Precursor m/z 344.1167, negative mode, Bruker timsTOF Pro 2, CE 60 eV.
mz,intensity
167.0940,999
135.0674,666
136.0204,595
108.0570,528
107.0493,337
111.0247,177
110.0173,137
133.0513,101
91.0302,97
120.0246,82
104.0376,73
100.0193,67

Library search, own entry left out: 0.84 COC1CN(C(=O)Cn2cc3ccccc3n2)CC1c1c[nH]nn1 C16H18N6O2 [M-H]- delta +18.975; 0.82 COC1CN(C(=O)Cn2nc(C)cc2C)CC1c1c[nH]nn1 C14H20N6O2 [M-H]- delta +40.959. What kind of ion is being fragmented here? [M-H]-. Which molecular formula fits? C16H16FN5O3. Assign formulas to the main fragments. 167.0940 C7H11N4O-; 136.0204 C7H3FNO-; 135.0674 C6H7N4-; 133.0513 C6H5N4-; 120.0246 C7H3FN-; 108.0570 C5H6N3-; 100.0193 C7H2N-; 91.0302 C5H3N2-. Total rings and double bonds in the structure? 11. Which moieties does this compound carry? amide; methoxy; benzene ring; pyrrolidine; aryl fluoride. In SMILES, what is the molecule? COC1CN(C(=O)Cc2noc3ccc(F)cc23)CC1c1c[nH]nn1.
